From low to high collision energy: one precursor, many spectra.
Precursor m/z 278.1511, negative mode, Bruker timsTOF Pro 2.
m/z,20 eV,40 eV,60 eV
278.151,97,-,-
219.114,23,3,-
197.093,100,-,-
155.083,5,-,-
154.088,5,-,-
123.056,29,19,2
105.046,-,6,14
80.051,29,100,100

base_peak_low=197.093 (C9H13N2O3-); base_peak_high=80.051 (C5H6N-)
adduct	[M-H]-
fragments	219.114 C12H15N2O2-; 197.093 C9H13N2O3-; 123.056 C6H7N2O-; 105.046 C6H5N2-; 80.051 C5H6N-
formula	C14H21N3O3
smiles	Cc1[nH]ccc1C(=O)NC(CC(N)=O)C1CCOCC1
